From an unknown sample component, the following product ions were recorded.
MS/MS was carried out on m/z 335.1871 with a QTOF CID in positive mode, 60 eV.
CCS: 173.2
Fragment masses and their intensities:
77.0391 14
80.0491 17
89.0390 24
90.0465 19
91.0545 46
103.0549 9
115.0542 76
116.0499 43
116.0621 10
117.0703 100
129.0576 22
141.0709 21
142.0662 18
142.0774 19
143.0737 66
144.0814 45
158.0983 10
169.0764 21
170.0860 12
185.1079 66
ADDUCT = [M+H]+
NEUTRAL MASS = 334.1794
PRECURSOR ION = C20H23N4O+
FORMULA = C20H22N4O
GROUPS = amide; aniline nitrogen; benzene ring; pyrazole
SMILES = c1ccc(C(=O)NC)c(NCc2ccc(-n3nc(C)cc3C)cc2)c1
